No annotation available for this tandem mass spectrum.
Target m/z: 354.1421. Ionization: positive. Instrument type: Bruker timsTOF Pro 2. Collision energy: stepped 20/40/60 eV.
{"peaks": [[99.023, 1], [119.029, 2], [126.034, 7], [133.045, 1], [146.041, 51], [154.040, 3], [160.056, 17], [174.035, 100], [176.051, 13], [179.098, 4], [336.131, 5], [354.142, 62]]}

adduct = [M+H]+
formula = C20H17F2N3O
groups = amide; aniline nitrogen; benzene ring; pyridine; pyrrolidine; aryl fluoride
smiles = O=C(Nc1c(F)cccc1N1CCCC1)c1cc(F)cc2cccnc12
name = 6-fluoro-N-[2-fluoro-6-(pyrrolidin-1-yl)phenyl]quinoline-8-carboxamide
